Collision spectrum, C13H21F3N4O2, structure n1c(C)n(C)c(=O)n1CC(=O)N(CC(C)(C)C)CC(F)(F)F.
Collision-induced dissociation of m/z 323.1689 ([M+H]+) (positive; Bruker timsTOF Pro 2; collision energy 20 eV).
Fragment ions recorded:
Peak m/z;RA;Ion
126.0667;884;C5H8N3O+
154.0616;174;C6H8N3O2+
182.1156;25;C8H15F3N+
253.0909;152;C8H12F3N4O2+
275.0937;31;
323.1695;999;C13H22F3N4O2+
